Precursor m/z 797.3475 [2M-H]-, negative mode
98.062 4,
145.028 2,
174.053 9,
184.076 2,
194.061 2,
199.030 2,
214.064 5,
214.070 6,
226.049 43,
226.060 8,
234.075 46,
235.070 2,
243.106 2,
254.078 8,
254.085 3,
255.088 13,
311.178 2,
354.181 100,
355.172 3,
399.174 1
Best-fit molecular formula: C19H24F3N3O3
Top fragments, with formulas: 98.062 C5H8NO-
Connectivity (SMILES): CN1CCN(c2ccc(C(F)(F)F)cc2CNC(=O)C2(C(=O)O)CCC2)CC1
Can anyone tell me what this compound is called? 1-({[2-(4-methylpiperazin-1-yl)-5-(trifluoromethyl)phenyl]methyl}carbamoyl)cyclobutane-1-carboxylic acid
MS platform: Bruker timsTOF Pro 2
CE: 60 eV
CCS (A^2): 265.4
